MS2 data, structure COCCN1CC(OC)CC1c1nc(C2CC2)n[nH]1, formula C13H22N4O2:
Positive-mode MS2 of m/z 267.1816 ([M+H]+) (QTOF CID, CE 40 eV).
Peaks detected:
mz[78.034]=43 / mz[94.066]=796 / mz[100.076]=23 / mz[110.072]=79 / mz[126.092]=1000 / mz[158.119]=590 / mz[160.088]=39
CCS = 161.4
